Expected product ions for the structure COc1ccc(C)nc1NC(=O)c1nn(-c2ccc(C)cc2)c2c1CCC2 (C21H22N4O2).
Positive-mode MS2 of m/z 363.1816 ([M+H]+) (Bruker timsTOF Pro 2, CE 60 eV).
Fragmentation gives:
225.103 <100%> = C14H13N2O+,
223.087 <13%> = C14H11N2O+,
197.108 <14%> = C13H13N2+,
196.100 <9%> = C13H12N2+,
182.086 <21%> = C12H10N2+,
181.081 <16%>,
170.097 <20%>,
169.077 <50%> = C11H9N2+,
168.074 <10%>,
157.088 <21%>,
156.077 <17%>,
142.066 <17%>,
131.074 <58%>,
92.052 <10%>,
91.055 <51%> = C7H7+
